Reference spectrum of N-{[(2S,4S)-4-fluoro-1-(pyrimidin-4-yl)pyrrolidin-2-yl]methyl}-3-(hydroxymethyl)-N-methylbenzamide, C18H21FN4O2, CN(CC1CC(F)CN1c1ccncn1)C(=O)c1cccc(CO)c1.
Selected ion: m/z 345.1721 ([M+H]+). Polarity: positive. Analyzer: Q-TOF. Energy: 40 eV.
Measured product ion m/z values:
345.173	3	C18H22FN4O2+
180.094	9	C9H11FN3+
166.079	10	C8H9FN3+
160.088	24
158.072	2	C9H8N3+
135.045	100	C8H7O2+
119.049	5	C8H7O+
107.050	6
89.040	10
CCS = 171.5
